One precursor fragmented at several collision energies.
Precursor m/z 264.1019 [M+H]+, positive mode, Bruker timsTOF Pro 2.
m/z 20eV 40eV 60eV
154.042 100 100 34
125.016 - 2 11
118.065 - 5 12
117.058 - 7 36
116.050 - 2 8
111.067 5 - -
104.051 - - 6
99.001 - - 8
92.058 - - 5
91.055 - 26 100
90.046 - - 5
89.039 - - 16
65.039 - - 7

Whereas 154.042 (C8H9ClN+) is the most intense fragment under gentle conditions, 91.055 (C7H7+) prevails under harsh ones.
1. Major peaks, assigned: 154.042 C8H9ClN+, 125.016 C7H6Cl+, 117.058 C8H7N+, 91.055 C7H7+, 89.039 C7H5+
2. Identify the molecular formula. C12H14ClN5
3. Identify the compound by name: 2-chloro-N-[(1-cyclopropyl-1H-1,2,3,4-tetrazol-5-yl)methyl]-6-methylaniline
4. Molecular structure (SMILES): Cc1cccc(Cl)c1NCc1nnnn1C1CC1
